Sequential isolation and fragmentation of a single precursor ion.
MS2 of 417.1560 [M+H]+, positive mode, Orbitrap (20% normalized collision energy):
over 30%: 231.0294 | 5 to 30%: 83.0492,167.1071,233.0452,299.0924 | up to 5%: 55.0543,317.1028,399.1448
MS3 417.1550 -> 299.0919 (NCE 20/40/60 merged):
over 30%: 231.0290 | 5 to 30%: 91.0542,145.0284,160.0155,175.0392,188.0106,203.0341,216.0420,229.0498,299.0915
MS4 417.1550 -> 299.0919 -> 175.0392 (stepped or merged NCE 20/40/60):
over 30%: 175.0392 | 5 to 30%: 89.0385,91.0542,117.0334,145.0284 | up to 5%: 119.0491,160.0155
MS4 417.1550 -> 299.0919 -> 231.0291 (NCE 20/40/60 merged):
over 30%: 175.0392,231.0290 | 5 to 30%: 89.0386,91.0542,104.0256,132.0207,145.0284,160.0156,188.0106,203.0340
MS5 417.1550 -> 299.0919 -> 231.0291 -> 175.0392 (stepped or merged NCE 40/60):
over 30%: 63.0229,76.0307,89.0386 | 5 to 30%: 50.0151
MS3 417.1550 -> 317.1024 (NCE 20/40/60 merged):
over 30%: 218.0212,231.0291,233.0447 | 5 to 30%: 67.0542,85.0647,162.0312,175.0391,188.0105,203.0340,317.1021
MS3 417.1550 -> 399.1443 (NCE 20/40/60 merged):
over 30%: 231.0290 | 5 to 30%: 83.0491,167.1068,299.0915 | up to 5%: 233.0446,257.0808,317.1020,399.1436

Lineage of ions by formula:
C22H25O8+ -(C5H10O3)-> C17H15O5+ -(C7H8O2)-> C10H7O3+
C22H25O8+ -(C5H10O3)-> C17H15O5+ -(C5H8)-> C12H7O5+ -(C2O2)-> C10H7O3+
C22H25O8+ -(C5H8O2)-> C17H17O6+
C22H25O8+ -(H2O)-> C22H23O7+
{"formula": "C22H24O8", "class": "Phenylpropanoids and polyketides > Coumarins and derivatives > Furanocoumarins", "smiles": "c1(=O)ccc2c(OC)c3ccoc3c(OCC(OC(=O)C(C)=CC)C(C)(C)O)c2o1", "name": "[3-Hydroxy-1-(4-methoxy-7-oxofuro[3,2-g]chromen-9-yl)oxy-3-methylbutan-2-yl] (E)-2-methylbut-2-enoate"}
